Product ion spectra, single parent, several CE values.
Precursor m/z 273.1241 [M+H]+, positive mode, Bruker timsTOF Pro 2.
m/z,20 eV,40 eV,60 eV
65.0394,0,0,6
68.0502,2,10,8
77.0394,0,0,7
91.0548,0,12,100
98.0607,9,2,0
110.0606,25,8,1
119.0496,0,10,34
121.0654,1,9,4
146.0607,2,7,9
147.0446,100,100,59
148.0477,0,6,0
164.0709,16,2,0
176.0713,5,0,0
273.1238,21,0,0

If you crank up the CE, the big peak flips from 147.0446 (C9H7O2+) to 91.0548 (C7H7+).
Major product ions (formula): 164.0709 C9H10NO2+, 147.0446 C9H7O2+, 119.0496 C8H7O+, 110.0606 C6H8NO+, 91.0548 C7H7+
Deduce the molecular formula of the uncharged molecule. C15H16N2O3
Structure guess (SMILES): Cc1noc(C)c1CNC(=O)c1ccc2c(c1)CCO2
